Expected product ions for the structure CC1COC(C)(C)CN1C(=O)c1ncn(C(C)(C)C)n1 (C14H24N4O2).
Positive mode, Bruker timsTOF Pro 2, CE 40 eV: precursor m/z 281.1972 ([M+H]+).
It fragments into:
95.036 ... 31 | 96.020 ... 65 | 112.113 ... 30 | 113.046 ... 19 | 122.072 ... 14 | 149.083 ... 36 | 150.067 ... 45 | 153.078 ... 51 | 156.103 ... 13 | 167.094 ... 100 | 207.125 ... 12 | 225.136 ... 26
Ion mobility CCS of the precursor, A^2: 166.2
